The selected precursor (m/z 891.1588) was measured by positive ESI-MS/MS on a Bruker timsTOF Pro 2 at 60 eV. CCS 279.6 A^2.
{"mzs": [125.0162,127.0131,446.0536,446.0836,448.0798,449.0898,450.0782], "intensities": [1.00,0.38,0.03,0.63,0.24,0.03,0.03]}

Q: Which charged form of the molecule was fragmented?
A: [2M+H]+
Q: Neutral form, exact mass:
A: 445.0751
Q: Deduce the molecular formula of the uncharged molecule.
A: C22H20ClNO5S
